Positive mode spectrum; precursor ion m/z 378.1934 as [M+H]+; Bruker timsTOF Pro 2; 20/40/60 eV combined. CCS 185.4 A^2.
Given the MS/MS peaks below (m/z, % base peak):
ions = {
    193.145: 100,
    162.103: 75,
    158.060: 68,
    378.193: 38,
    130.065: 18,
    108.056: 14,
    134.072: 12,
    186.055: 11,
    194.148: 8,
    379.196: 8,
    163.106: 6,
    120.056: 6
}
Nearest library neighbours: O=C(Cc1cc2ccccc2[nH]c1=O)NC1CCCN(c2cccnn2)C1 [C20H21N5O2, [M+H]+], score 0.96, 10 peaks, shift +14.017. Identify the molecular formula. C21H23N5O2. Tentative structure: CN(C(=O)Cc1cc2ccccc2[nH]c1=O)C1CCCN(c2cccnn2)C1.
